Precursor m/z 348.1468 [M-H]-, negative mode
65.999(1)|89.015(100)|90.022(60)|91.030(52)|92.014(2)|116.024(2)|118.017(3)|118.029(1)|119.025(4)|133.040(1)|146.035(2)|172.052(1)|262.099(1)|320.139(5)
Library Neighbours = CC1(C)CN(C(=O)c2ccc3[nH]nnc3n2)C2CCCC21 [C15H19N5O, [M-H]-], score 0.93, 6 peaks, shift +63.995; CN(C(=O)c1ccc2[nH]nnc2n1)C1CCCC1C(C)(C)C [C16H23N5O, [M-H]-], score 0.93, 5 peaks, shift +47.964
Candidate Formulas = C19H19N5O2 (+0.6 ppm), C11H23F4N5OS (-5.3 ppm), C16H23N5O2S (-9.1 ppm); 54 CHNOPSFCl formulas within 10 ppm
Formula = C19H19N5O2
Groups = amide, benzene ring, pyridine, pyrrolidine
Smiles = c1cccc(C2CN(C(=O)c3ccc4[nH]nnc4n3)C3CCOCC23)c1
Instrument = Bruker timsTOF Pro 2
Collision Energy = 60 eV
Ccs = 189.7
